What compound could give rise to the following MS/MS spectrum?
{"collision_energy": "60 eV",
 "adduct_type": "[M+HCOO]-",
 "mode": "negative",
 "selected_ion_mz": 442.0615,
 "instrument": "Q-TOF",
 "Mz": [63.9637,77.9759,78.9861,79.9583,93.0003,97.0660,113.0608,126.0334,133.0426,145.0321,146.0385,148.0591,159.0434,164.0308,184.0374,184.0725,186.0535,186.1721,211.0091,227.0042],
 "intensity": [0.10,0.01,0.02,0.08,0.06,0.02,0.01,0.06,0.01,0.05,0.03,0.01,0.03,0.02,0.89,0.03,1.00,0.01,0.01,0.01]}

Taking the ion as [M+HCOO]-, the neutral mass is 442.0615 - 44.9982 = 397.0633 Da.
Mass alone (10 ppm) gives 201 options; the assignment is C15H18F3NO4S2, error +0.9 ppm, RDBE 6.
Formulas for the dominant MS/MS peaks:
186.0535 C9H7F3N-, loss of C7H12O6S2
184.0374 C9H5F3N-, loss of C7H14O6S2
79.9583 O3S-, loss of C16H19F3NO3S
63.9637 O2S-, loss of C16H19F3NO4S
Product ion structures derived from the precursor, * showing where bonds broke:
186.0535 *N1CCc2c1cccc2C(F)(F)F
184.0374 *N1CCc2c1cccc2C(F)(F)F
Best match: O=S1(=O)CCCC(CS(=O)(=O)N2CCc3c2cccc3C(F)(F)F)C1 [C15H18F3NO4S2]
